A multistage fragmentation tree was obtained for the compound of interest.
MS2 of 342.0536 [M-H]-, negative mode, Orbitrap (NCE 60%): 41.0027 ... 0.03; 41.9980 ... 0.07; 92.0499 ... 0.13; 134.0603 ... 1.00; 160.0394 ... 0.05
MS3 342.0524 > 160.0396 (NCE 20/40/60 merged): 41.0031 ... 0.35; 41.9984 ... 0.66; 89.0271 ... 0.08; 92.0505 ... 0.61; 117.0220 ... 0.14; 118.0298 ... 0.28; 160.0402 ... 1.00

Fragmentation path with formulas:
C18H13ClNO4- -(C9H7ClO2)-> C9H6NO2-
{"formula": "C18H14ClNO4", "smiles": "c1(Cl)ccc2c(c1)C(=O)OC(C(=O)Nc1ccc(C(C)=O)cc1)C2"}
